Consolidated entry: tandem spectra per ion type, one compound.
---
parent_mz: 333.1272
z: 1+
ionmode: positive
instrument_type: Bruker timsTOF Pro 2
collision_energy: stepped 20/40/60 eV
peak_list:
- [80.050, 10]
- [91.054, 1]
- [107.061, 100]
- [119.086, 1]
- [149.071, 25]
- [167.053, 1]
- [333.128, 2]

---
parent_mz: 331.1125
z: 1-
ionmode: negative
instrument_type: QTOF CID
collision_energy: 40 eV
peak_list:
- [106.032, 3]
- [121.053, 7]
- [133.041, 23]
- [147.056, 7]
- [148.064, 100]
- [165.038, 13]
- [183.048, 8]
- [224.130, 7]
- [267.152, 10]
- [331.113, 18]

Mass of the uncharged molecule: 332.1199 from 333.1272 as [M+H]+; 332.1198 from 331.1125 as [M-H]-.
Formula	C17H20N2O3S
Fragments	from the [M+H]+ precursor, 149.071 C8H9N2O+; 107.061 C6H7N2+
Smiles	c1(C)cc(C)cc(C)c1S(=O)(=O)Nc1ccc(NC(C)=O)cc1
